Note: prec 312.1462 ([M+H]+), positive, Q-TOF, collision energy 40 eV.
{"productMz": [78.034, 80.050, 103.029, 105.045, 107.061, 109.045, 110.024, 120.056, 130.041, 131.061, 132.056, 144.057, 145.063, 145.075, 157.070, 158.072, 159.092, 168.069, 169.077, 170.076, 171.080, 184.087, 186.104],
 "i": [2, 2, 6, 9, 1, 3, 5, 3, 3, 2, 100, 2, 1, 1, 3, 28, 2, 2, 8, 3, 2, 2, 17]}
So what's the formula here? C16H17N5O2
Key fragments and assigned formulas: 186.104 C11H12N3+; 169.077 C11H9N2+; 158.072 C9H8N3+; 132.056 C7H6N3+; 120.056 C6H6N3+; 110.024 C5H4NO2+; 105.045 C6H5N2+; 103.029 C6H3N2+
What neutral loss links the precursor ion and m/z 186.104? C5H6N2O2
Functional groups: amide; nitrile; pyridine; piperidine
Any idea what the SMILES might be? c1c(C(=O)NC2CCN(c3ncccc3C#N)CC2)noc1C
